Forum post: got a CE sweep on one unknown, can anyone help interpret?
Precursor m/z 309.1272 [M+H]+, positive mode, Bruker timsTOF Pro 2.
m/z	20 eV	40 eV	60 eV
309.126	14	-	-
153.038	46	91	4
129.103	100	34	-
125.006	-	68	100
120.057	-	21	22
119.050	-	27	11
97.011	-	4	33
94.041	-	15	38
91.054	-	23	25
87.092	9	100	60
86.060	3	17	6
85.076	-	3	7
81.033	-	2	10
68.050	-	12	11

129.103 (C6H13N2O+) is most intense at low collision energy but is overtaken by 125.006 (C6H5OS+) at high collision energy.
1. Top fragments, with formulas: 153.038 C8H9OS+, 129.103 C6H13N2O+, 125.006 C6H5OS+, 97.011 C5H5S+, 94.041 C6H6O+, 87.092 C4H11N2+, 86.060 C4H8NO+, 81.033 C5H5O+
2. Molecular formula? C15H20N2O3S
3. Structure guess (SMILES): CC(=O)N1CCN(C(=O)C(C)Sc2ccc(O)cc2)CC1
4. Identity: 1-(4-acetylpiperazin-1-yl)-2-[(4-hydroxyphenyl)sulfanyl]propan-1-one
